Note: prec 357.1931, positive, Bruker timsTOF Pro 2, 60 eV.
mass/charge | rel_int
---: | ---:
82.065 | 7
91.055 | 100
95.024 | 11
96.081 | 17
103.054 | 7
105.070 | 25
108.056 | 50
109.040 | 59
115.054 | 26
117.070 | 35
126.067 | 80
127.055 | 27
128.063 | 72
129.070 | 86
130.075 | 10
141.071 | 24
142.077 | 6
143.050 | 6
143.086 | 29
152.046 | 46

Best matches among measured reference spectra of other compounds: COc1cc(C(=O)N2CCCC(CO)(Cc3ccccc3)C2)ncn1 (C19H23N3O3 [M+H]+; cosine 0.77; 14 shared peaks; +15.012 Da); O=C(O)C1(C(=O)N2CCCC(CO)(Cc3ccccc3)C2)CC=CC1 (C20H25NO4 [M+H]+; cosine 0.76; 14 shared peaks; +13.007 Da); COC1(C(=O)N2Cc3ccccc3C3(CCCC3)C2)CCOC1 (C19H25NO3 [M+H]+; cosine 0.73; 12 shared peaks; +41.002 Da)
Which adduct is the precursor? [M+H]+
What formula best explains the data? C19H24N4O3
Write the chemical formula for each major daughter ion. 152.046 C6H6N3O2+; 129.070 C10H9+; 128.063 C10H8+; 126.067 C5H8N3O+; 117.070 C9H9+; 109.040 C5H5N2O+; 108.056 C5H6N3+; 91.055 C7H7+
Telltale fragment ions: 91.055 = benzyl/tropylium
Structure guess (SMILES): COc1nccc(NC(=O)N2CCCC(CO)(Cc3ccccc3)C2)n1
